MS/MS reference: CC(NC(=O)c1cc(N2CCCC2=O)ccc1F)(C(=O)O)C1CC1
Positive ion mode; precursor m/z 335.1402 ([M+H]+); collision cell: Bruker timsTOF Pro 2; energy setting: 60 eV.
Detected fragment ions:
#Ion m/z,int,Ion
83.030,10,
95.030,5,C6H4F+
103.055,11,
109.045,20,C7H6F+
110.040,5,C6H5FN+
111.024,7,
115.055,8,
122.041,35,C7H5FN+
123.048,18,C7H6FN+
130.065,20,C9H8N+
133.046,7,C9H6F+
135.049,24,C8H6FN+
138.035,8,C7H5FNO+
148.057,6,C9H7FN+
149.064,5,C9H8FN+
150.036,84,C8H5FNO+
150.072,15,C9H9FN+
178.067,100,C10H9FNO+
180.082,3,C10H11FNO+
206.061,50,C11H9FNO2+
Collision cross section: 176.8
